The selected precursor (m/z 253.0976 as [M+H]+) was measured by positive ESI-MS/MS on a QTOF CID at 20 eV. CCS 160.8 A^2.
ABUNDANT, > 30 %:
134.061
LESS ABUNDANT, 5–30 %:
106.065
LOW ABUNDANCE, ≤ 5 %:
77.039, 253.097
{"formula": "C15H12N2O2", "smiles": "CN(C(=O)Oc1ccc(C#N)cc1)c1ccccc1"}
